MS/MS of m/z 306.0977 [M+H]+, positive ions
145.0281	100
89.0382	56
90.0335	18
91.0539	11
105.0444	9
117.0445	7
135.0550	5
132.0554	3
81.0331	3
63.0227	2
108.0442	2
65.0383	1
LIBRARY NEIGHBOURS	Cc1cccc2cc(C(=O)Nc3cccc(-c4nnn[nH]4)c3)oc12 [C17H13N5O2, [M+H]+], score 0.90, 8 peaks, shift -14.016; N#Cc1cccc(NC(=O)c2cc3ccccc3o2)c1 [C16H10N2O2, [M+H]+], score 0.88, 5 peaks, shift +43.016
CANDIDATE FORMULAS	C16H11N5O2 (-2.8 ppm), C10H22Cl2FN3S (+2.9 ppm), C11H19F4NS2 (+3.0 ppm), C9H16FN7S2 (+3.8 ppm), C9H16N5O5P (+5.0 ppm); 22 CHNOPSFCl formulas within 5 ppm
FORMULA	C16H11N5O2
SMILES	O=C(Nc1cccc(-c2nn[nH]n2)c1)c1cc2ccccc2o1
INSTRUMENT	Orbitrap ID-X
COLLISION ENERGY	60% (normalized)
